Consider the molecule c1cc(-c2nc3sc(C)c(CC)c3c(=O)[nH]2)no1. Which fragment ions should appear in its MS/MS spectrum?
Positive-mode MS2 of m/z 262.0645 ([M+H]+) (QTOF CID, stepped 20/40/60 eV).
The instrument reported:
# TALL, over 30%
262.065 [C12H12N3O2S+]
# MEDIUM, 5 to 30%
193.043 [C9H9N2OS+] / 166.033 / 111.027 / 77.038
# SHORT, up to 5%
220.054 [C10H10N3OS+] / 218.038 [C10H8N3OS+] / 180.048 / 168.048 / 153.024 / 152.017 / 150.031 / 148.022 / 138.038 / 123.026 / 104.050 / 97.011 / 79.054
